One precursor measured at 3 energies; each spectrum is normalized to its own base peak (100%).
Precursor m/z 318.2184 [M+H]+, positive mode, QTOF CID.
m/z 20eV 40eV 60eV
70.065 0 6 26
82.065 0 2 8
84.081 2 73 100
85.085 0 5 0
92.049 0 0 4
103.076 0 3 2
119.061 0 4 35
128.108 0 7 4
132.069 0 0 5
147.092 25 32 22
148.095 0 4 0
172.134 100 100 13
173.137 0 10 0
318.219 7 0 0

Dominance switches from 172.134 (C9H18NO2+) to 84.081 (C5H10N+) across the collision energy range.
Key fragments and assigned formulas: 172.134 C9H18NO2+, 147.092 C9H11N2+, 119.061 C7H7N2+, 84.081 C5H10N+, 70.065 C4H8N+. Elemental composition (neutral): C18H27N3O2. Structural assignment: CCOCC(O)CN1CCCC1c1nc2ccccc2n1CC.
